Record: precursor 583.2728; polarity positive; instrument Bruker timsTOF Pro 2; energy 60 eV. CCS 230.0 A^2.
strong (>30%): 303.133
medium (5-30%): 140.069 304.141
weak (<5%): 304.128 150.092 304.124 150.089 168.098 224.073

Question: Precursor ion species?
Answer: [2M+Na]+
Question: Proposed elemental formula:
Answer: C14H20N2O4
Question: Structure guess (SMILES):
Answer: COCc1nocc1C(=O)N1CCC(O)C12CCCC2
